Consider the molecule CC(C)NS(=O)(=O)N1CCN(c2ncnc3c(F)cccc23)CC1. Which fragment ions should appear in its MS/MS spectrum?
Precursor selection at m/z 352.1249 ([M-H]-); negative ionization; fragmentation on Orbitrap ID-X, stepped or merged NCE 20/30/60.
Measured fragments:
Strong, >30%: m/z 188.0623 231.1045 352.1242
Medium, 5-30%: m/z 142.0405 161.0514 162.0467
Weak, <5%: m/z 63.9619 64.9698 175.0545
